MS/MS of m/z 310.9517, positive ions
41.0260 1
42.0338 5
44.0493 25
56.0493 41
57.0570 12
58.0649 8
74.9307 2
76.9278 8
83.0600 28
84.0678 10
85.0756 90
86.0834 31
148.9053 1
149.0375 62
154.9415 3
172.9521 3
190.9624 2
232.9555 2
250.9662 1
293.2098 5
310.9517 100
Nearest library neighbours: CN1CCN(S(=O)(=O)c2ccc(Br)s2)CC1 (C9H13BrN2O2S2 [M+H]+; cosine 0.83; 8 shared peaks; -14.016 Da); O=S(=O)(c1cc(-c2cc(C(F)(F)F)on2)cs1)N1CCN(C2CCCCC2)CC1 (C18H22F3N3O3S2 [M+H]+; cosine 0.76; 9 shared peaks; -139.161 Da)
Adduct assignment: [M+H]+
Formula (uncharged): C8H11BrN2O2S2
What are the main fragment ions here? 149.0375 C4H9N2O2S+; 86.0834 C4H10N2+; 85.0756 C4H9N2+; 84.0678 C4H8N2+; 83.0600 C4H7N2+; 57.0570 C3H7N+; 56.0493 C3H6N+; 44.0493 C2H6N+
Molecular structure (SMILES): c1(S(=O)(=O)N2CCNCC2)ccc(Br)s1
Instrument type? Orbitrap ID-X, MSn scans merged into one pseudo-MS2
CE: merged NCE 20/30/40/60
